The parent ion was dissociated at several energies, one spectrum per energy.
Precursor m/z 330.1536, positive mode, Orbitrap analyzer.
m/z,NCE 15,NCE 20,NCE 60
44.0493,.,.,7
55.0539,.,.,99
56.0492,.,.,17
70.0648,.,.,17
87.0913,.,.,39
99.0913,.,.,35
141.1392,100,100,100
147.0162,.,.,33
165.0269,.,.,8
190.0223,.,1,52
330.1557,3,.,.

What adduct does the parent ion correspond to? [M+H]+
Provide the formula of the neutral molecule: C14H18F3N5O
Identified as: 4-cyclobutyl-N-[6-(trifluoromethyl)pyrimidin-4-yl]piperazine-1-carboxamide
Structure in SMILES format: O=C(Nc1cc(C(F)(F)F)ncn1)N1CCN(C2CCC2)CC1
